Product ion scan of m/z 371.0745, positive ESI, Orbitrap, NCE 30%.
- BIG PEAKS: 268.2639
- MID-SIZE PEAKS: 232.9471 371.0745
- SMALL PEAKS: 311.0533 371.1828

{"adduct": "[M+Na]+", "candidate_formulas": "C12H19F3O6S (-0.5 ppm), C20H19Cl2F (+1.4 ppm), C17H16O8 (+2.2 ppm), C18H15ClF2N2O (+3.4 ppm); 54 CHNOPSFCl formulas within 5 ppm", "formula": "C17H16O8"}
